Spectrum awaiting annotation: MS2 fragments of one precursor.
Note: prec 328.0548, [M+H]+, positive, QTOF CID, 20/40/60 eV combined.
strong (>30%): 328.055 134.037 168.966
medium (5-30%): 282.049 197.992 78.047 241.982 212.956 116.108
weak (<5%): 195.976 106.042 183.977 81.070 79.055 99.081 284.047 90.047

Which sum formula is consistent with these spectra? C14H18BrNO3. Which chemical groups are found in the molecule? carboxylic acid; secondary amine; benzene ring; aryl bromide. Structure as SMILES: OC(=O)C(NCC1CCCOC1)c1ccccc1Br.
